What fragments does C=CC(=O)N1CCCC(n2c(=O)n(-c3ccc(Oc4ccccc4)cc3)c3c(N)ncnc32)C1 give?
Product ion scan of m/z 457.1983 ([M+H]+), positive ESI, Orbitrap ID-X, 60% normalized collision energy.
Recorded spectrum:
84.0807=100
138.0915=49
55.0179=10
320.1147=9
150.0412=7
227.0806=6
56.0495=4
226.0728=4
